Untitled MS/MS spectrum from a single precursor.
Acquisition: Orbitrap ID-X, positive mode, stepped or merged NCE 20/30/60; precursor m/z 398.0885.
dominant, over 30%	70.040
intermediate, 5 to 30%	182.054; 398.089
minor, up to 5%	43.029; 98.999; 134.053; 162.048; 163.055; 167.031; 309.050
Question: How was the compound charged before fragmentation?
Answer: [M+H]+
Question: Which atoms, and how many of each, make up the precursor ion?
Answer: C18H16ClF3N3O2+
Question: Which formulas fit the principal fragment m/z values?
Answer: 70.040 C2H4N3+
Question: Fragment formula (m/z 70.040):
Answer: C2H4N3+
Question: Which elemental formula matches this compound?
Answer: C18H15ClF3N3O2
Question: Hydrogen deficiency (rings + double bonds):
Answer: 11
Question: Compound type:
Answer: Diphenylethers
Question: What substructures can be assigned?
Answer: alcohol; benzene ring; trifluoromethyl; aryl chloride
Question: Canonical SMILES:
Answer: CC(O)(Cn1cncn1)c1ccc(Oc2ccc(Cl)cc2)cc1C(F)(F)F
Question: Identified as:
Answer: Mefentrifluconazole
